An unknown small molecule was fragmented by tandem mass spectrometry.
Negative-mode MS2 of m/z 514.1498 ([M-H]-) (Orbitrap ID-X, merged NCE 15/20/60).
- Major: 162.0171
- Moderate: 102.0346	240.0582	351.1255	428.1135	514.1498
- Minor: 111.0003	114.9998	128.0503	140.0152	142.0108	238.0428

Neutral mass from [M-H]-: 514.1498 + 1.0073 = 515.1571 Da.
There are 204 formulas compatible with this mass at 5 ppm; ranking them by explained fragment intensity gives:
C28H20F3N5O2 +0.3 ppm, 100%
C19H23F2N7O8 -1.0 ppm, 100%
C27H25ClF3N3O2 -3.2 ppm, 100%
No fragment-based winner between C27H25ClF3N3O2 and C28H20F3N5O2; C27H25ClF3N3O2 is assigned (-3.2 ppm, RDBE 15).
Main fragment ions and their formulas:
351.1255 C21H20ClN2O-, loss of C6H4F3NO
162.0171 C6H3F3NO-, loss of C21H21ClN2O
142.0108 C6H2F2NO-, loss of C21H22ClFN2O
102.0346 C7H4N-, loss of C20H20ClF3N2O2
Which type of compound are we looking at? Phenylpropanoids and polyketides > Stilbenes
All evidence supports C27H25ClF3N3O2 with the connectivity CC(NC(=O)C(C)(C)Oc1ccc(C(F)(F)F)cn1)C(Cc1ccc(Cl)cc1)c1cccc(C#N)c1.
